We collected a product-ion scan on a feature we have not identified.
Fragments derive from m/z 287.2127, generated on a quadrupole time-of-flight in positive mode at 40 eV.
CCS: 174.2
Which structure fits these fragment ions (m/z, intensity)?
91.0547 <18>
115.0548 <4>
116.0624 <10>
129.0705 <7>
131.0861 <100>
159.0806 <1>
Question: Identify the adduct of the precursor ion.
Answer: [M+H]+
Question: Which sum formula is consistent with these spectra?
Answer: C18H26N2O
Question: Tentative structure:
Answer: Cc1cccc(C2(C(=O)NCC(C3CC3)N(C)C)CC2)c1
Question: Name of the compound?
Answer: N-[2-cyclopropyl-2-(dimethylamino)ethyl]-1-(3-methylphenyl)cyclopropane-1-carboxamide
